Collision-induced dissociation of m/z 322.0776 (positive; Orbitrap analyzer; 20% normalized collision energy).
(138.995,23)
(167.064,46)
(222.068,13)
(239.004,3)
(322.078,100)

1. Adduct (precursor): [M+H]+
2. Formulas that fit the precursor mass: C15H16ClN3OS (+0.2 ppm), C21H8FN3 (+0.3 ppm), C7H20ClN5O3S2 (+2.2 ppm); 36 CHNOPSFCl formulas within 5 ppm
3. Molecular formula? C15H16ClN3OS
4. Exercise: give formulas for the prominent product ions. 222.068 C12H13ClNO+, 167.064 C8H11N2S+, 138.995 C7H4ClO+
5. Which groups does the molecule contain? amide, benzene ring, piperidine, aryl chloride
6. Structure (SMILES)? C1CCN(C(=O)c2ccc(Cl)cc2)CC1c1nnc(C)s1
